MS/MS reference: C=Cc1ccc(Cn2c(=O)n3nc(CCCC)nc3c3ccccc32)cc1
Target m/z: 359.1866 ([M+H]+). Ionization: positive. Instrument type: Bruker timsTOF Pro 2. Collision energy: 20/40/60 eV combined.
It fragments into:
91.0546(130),115.0548(182),117.0706(999),359.1872(353)
